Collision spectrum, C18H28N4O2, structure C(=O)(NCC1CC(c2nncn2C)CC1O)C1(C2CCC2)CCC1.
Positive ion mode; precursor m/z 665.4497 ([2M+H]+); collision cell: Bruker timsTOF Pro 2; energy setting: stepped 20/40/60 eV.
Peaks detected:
{109.101, 2}
{162.103, 5}
{179.129, 4}
{180.114, 3}
{197.141, 4}
{315.219, 8}
{333.230, 100}
